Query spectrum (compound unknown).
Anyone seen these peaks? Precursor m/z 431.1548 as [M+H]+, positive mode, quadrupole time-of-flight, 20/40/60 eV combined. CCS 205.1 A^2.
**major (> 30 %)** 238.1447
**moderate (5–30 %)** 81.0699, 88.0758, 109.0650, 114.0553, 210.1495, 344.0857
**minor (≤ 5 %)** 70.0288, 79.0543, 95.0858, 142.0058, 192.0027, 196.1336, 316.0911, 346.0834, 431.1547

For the [M+H]+ case the neutral comes to 431.1548 - 1.0073 = 430.1475 Da.
The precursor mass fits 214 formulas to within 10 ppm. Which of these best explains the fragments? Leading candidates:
C13H19FN10O6 +0.5 ppm, 98%
C14H23N8O6P -0.7 ppm, 98%
C20H25ClF2N2O4 +1.0 ppm, 98%
In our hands C20H25ClF2N2O4 and C13H19FN10O6 covered the product ions equally; we went with C20H25ClF2N2O4 (+1.0 ppm, RDBE 8).
Peak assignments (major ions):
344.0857 C16H17ClF2NO3+, loss of morpholine (C4H9NO)
114.0553 C5H8NO2+, loss of C15H18ClF2NO2
109.0650 C7H9O+, loss of C13H17ClF2N2O3
88.0758 C4H10NO+, loss of C16H16ClF2NO3
81.0699 C6H9+, loss of C14H17ClF2N2O4
Fragment-to-structure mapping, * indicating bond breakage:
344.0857 *C(=O)CC1(CC(=O)Nc2ccc(OC(F)F)c(Cl)c2)CCCC1
114.0553 *C(=O)N1CCOCC1
88.0758 *N1CCOCC1
Candidate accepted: O=C(CC1(CC(=O)N2CCOCC2)CCCC1)Nc1ccc(OC(F)F)c(Cl)c1, C20H25ClF2N2O4.
